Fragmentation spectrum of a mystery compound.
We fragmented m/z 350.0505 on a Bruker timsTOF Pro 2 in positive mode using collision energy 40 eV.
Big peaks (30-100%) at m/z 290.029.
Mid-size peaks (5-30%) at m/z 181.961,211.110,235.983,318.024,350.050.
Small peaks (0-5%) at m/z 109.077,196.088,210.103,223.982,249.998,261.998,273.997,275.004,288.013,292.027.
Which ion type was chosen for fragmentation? [M+H]+
Candidate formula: C15H16BrN3O2
Proposed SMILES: COC(=O)C1CCc2nnc(-c3cccc(Br)c3)n2CC1
